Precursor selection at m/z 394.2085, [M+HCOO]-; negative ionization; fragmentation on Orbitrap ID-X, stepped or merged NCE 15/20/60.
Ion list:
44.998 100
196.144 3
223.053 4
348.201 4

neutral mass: 349.2114
formula: C17H27N5O3
fragments: 348.201 C17H26N5O3-; 196.144 C10H18N3O-
